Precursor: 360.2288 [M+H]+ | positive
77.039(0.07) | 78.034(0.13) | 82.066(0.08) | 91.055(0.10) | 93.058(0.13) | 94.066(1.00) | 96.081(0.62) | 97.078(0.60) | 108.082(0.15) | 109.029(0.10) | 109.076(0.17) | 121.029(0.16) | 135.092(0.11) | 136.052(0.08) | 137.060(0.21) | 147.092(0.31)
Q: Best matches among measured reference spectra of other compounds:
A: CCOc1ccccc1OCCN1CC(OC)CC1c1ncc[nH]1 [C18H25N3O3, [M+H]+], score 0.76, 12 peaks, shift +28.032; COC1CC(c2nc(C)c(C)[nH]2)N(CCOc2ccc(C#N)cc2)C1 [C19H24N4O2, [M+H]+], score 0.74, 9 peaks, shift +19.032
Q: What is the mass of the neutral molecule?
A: 359.2209
Q: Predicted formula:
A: C20H29N3O3
Q: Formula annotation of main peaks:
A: 147.092 C9H11N2+, 137.060 C8H9O2+, 121.029 C7H5O2+, 109.076 C6H9N2+, 108.082 C7H10N+, 97.078 C5H9N2+, 96.081 C6H10N+, 94.066 C6H8N+
Q: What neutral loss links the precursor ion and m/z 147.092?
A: C11H19NO3
Q: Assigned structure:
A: CCOc1ccccc1OCCN1CC(OC)CC1c1nc(C)c(C)[nH]1
Q: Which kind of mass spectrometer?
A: Bruker timsTOF Pro 2
Q: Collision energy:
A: 60 eV
Q: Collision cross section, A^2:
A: 181.6
